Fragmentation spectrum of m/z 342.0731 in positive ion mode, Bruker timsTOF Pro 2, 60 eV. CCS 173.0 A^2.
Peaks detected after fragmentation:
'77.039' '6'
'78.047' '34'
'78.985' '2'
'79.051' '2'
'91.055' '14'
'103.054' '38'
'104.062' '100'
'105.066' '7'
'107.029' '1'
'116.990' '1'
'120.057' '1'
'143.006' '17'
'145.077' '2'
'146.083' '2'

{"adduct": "[M+H]+", "formula": "C16H17ClFNO2S", "precursor_ion": "C16H18ClFNO2S+", "fragments": "104.062 C8H8+, 103.054 C8H7+, 78.047 C6H6+", "groups": "sulfone; secondary amine; benzene ring; aryl fluoride; aryl chloride", "smiles": "CS(=O)(=O)CC(NCc1cccc(Cl)c1F)c1ccccc1"}
